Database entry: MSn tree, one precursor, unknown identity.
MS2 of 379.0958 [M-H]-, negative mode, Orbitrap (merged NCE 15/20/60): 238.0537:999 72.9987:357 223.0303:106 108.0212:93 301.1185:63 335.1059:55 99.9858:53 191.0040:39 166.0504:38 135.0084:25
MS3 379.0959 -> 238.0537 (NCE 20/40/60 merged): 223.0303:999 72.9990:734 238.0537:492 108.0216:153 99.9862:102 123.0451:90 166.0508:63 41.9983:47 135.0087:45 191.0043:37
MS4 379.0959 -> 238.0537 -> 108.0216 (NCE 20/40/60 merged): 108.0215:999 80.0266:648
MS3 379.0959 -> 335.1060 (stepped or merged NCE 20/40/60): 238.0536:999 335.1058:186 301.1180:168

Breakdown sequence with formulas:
C17H19N2O6S- -(C6H7NO3)-> C11H12NO3S- -(C5H8NOS)-> C6H4O2-
C17H19N2O6S- -(CO2)-> C16H19N2O4S-
1. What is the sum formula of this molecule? C17H20N2O6S
2. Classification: Organic acids and derivatives > Carboxylic acids and derivatives > Amino acids, peptides, and analogues
3. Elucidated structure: COc1cccc(OC)c1C(=O)NC1C(=O)N2C1SC(C)(C)C2C(=O)O
4. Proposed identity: methicillin
